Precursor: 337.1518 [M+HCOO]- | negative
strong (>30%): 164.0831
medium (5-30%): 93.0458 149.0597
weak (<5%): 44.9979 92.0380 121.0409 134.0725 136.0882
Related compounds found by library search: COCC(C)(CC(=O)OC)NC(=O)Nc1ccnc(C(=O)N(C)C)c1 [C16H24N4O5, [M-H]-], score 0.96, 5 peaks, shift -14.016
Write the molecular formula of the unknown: C14H20N4O3
Deduce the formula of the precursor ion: C15H21N4O5-
Suggested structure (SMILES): CN(C)C(=O)c1cc(NC(=O)NC2(C)CCOC2)ccn1
MS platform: Orbitrap ID-X
Which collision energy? 60% (normalized)
